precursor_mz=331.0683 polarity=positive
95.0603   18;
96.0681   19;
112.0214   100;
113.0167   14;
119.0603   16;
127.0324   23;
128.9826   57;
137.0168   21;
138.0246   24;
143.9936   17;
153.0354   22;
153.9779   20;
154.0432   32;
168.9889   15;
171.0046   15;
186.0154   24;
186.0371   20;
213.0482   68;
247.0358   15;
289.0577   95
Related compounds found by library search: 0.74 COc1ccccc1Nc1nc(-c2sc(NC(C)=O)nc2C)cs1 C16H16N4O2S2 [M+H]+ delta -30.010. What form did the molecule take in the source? [M+H]+. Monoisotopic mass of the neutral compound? 330.0609. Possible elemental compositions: C15H14N4OS2 (+0.4 ppm), C12H21ClFO3PS (-3.4 ppm), C14H18O5S2 (+4.4 ppm); 48 CHNOPSFCl formulas within 5 ppm. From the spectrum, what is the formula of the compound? C15H14N4OS2. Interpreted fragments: 289.0577 C13H13N4S2+; 138.0246 C6H6N2S+; 137.0168 C6H5N2S+; 127.0324 C5H7N2S+; 113.0167 C4H5N2S+. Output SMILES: CC(=O)Nc1nc(C)c(-c2csc(Nc3ccccc3)n2)s1. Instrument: Orbitrap ID-X. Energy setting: NCE 60%.
